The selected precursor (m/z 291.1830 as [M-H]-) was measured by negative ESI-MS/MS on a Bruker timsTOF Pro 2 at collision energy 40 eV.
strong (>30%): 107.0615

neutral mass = 292.1899
candidate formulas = C15H24N4O2 (+1.2 ppm), C15H32OS2 (+2.8 ppm), C14H28O6 (+5.8 ppm), C13H23F3N4 (+9.6 ppm); 10 CHNOPSFCl formulas within 10 ppm
formula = C15H24N4O2
smiles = Cc1cc(NC(=O)NCCN2CCOCC2(C)C)ccn1
